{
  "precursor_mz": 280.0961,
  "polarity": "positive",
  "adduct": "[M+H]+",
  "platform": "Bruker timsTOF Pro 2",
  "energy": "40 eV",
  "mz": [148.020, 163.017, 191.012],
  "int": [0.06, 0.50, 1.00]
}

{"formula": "C12H13F4NO2", "smiles": "CCC(CO)NC(=O)c1ccc(F)cc1C(F)(F)F", "name": "4-fluoro-N-(1-hydroxybutan-2-yl)-2-(trifluoromethyl)benzamide"}
